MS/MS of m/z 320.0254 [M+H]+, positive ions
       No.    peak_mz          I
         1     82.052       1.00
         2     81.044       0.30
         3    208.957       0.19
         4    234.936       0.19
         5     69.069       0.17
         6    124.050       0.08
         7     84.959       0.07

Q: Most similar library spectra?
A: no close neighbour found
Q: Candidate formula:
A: C10H14IN3O
Q: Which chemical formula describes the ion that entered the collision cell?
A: C10H15IN3O+
Q: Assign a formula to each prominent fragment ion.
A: 208.957 C4H6IN2+; 82.052 C4H6N2+; 81.044 C4H5N2+
Q: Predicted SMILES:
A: Cn1ncc(I)c1C(=O)NC1CCCC1
Q: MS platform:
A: Orbitrap ID-X
Q: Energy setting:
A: NCE 60
